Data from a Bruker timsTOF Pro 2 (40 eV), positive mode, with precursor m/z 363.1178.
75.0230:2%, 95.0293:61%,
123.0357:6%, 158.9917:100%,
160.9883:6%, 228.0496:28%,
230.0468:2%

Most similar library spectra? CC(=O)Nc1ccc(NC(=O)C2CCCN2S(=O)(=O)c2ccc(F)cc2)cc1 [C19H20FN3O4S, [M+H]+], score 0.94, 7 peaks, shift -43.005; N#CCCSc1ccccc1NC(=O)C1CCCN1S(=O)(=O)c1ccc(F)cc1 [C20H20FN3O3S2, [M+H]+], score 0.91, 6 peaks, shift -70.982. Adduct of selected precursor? [M+H]+. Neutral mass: 362.1100. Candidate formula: C18H19FN2O3S. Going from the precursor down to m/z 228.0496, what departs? C8H9NO. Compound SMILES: CN(C(=O)C1CCCN1S(=O)(=O)c1ccc(F)cc1)c1ccccc1.
